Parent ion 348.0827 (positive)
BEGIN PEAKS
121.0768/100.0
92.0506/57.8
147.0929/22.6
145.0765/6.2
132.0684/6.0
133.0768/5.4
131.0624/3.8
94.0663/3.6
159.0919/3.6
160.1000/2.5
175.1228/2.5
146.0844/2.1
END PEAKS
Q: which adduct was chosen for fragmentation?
[M+H]+
Formula:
C15H18BrN5
Structure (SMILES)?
Cc1ccc(N2CCC(Nc3ncc(Br)cn3)CC2)nc1
Name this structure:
5-bromo-N-[1-(5-methylpyridin-2-yl)piperidin-4-yl]pyrimidin-2-amine
Which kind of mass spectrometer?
Bruker timsTOF Pro 2
CE:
60 eV
CCS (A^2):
180.2
